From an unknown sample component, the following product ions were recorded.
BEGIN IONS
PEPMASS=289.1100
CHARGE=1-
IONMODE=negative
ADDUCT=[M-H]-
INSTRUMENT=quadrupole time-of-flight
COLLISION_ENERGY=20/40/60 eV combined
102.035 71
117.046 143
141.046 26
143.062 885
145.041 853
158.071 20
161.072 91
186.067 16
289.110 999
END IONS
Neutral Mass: 290.1168
Formula: C17H14N4O
Smiles: CC(NC(=O)c1ccc(C#N)cc1)c1nc2ccccc2[nH]1
Name: N-[(1S)-1-(1H-1,3-benzodiazol-2-yl)ethyl]-4-cyanobenzamide
